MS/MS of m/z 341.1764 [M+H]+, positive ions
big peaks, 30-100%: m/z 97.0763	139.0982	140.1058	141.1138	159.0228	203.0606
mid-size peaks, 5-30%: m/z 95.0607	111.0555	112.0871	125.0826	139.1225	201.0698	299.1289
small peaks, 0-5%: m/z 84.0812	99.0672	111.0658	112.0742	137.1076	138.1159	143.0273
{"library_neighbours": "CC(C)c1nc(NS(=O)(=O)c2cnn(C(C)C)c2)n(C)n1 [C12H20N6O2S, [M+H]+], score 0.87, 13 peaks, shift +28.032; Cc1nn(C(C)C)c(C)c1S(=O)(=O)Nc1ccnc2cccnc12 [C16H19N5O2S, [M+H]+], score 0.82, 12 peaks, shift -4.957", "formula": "C14H24N6O2S", "rdbe": "6", "groups": "sulfonamide, pyrazole", "smiles": "Cc1nn(C(C)C)c(C)c1S(=O)(=O)Nc1nc(C(C)C)nn1C", "instrument": "Bruker timsTOF Pro 2", "collision_energy": "40 eV", "ccs": "187.3"}
